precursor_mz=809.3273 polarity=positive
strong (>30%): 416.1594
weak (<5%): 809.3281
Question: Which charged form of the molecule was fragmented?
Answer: [2M+Na]+
Question: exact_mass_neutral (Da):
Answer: 393.1689
Question: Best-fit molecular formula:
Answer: C22H23N3O4
Question: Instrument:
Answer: Bruker timsTOF Pro 2
Question: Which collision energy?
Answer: 20 eV
Question: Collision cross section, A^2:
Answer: 283.8
